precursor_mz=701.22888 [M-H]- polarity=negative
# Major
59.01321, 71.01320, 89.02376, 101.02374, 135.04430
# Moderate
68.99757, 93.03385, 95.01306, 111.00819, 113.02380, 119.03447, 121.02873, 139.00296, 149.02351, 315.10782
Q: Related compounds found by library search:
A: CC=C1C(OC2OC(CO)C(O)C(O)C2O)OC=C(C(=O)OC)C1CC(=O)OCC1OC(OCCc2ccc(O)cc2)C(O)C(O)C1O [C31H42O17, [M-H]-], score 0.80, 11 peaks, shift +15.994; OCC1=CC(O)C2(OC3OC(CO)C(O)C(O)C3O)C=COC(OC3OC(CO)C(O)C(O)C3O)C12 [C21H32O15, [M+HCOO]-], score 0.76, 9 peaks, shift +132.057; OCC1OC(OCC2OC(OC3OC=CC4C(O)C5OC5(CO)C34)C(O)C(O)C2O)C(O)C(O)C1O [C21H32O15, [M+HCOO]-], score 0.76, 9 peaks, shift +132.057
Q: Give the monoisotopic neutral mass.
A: 702.2371
Q: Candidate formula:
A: C31H42O18
Q: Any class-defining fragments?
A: 113.02380 = hexuronic-acid or hexose ring fragment; 59.01321 = acetate or sugar cross-ring ion
Q: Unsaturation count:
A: 11
Q: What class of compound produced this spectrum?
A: Saccharolipids
Q: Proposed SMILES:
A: CC=C1C(OC2OC(CO)C(O)C(O)C2O)OC=C(C(=O)OC)C1CC(=O)OCC1OC(OCCc2ccc(O)c(O)c2)C(O)C(O)C1O
Q: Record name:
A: Neonuezhenide
Q: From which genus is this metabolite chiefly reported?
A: Ligustrum
Q: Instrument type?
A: Orbitrap ID-X
Q: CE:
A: 60% (normalized)
